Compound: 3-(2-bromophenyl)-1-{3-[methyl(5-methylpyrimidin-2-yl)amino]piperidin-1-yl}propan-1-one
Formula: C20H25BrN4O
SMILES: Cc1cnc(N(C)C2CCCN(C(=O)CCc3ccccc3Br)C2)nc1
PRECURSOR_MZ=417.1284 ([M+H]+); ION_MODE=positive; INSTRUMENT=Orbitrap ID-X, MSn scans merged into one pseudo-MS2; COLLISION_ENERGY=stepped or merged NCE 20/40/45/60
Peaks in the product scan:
- 56.049=77
- 78.046=21
- 84.080=1000
- 104.062=52
- 124.087=42
- 148.087=48
- 182.980=85
- 294.049=238
- 417.128=581
